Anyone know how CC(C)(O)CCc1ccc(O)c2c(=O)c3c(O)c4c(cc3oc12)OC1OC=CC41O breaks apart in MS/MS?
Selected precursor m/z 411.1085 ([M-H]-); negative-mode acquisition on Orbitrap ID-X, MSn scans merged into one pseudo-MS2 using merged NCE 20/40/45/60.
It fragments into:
strong (>30%): 411.1063 [C22H19O8-] 383.1114 [C21H19O7-] 368.0879 [C20H16O7-] 367.1164 [C21H19O6-] 355.1163 [C20H19O6-] 294.0518 [C17H10O5-] 239.0340 [C14H7O4-] 225.0549 [C14H9O3-]
medium (5-30%): 312.0984 [C18H16O5-] 284.1039 [C17H16O4-] 282.0519 [C16H10O5-] 211.0394 [C13H7O3-]
